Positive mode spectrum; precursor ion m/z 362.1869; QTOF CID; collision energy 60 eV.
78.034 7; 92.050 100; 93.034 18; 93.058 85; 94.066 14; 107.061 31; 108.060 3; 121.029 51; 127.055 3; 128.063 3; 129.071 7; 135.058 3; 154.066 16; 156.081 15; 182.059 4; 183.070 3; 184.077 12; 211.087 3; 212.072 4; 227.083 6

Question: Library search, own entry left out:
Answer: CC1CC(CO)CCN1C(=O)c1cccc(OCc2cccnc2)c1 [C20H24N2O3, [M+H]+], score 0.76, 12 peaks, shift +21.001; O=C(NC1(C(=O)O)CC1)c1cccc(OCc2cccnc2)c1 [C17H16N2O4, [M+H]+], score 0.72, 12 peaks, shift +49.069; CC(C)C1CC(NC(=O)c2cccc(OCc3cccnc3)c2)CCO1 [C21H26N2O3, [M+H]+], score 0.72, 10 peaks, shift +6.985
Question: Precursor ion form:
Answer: [M+H]+
Question: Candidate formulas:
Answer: C22H23N3O2 (+1.7 ppm), C12H30ClFN5O2P (-3.7 ppm), C19H24F5N (-9.0 ppm), C14H24FN5O5 (+9.6 ppm), C15H30ClF2NO4 (-9.7 ppm); 58 CHNOPSFCl formulas within 10 ppm
Question: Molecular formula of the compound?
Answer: C22H23N3O2
Question: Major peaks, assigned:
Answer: 156.081 C11H10N+, 154.066 C11H8N+, 121.029 C7H5O2+, 107.061 C6H7N2+, 94.066 C6H8N+, 93.058 C6H7N+, 93.034 C6H5O+, 92.050 C6H6N+
Question: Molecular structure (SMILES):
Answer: CC(C)N(Cc1cccnc1)C(=O)c1cccc(OCc2cccnc2)c1
Question: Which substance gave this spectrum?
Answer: N-(propan-2-yl)-3-[(pyridin-3-yl)methoxy]-N-[(pyridin-3-yl)methyl]benzamide
